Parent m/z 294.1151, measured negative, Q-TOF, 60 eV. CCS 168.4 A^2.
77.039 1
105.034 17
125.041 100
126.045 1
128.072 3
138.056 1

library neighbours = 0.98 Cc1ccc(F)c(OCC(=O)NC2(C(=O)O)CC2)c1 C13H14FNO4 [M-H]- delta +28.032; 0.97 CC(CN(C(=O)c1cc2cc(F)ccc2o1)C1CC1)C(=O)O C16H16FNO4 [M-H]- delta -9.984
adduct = [M-H]-
neutral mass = 295.1220
formula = C15H18FNO4
precursor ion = C15H17FNO4-
fragments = 128.072 C6H10NO2-; 125.041 C7H6FO-; 105.034 C7H5O-
smiles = Cc1ccc(F)c(OCC(=O)NC2(C(=O)O)CCCC2)c1
